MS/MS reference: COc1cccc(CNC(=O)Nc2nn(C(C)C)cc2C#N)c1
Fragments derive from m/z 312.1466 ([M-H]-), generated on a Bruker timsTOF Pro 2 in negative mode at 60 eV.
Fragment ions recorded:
MZ	rel. int.	assignment
133.0152	100
107.0357	22
118.0276	21
169.0403	15
134.0363	14
90.0083	12
135.0304	11
106.0276	9
135.0474	8	C8H7O2-
106.0425	8
159.0336	8	C7H3N4O-
120.0449	8
270.0986	7
91.0288	7
119.0484	7
117.0479	6	C7H5N2-
93.0363	6	C6H5O-
